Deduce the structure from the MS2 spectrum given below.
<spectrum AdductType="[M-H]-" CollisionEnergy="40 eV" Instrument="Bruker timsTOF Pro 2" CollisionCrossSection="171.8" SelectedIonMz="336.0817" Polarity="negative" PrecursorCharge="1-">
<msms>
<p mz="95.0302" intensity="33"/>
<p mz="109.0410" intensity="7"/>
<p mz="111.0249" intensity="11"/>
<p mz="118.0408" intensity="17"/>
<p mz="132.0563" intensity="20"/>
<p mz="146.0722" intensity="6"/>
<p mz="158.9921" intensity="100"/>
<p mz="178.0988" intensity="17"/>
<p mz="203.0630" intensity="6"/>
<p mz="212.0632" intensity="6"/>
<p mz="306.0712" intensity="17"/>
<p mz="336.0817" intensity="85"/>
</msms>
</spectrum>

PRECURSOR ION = C15H15FN3O3S-
FORMULA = C15H16FN3O3S
RDBE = 9
GROUPS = aniline nitrogen; sulfonamide; benzene ring; pyridine; morpholine; aryl fluoride
SMILES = O=S(=O)(Nc1cccnc1N1CCOCC1)c1cccc(F)c1
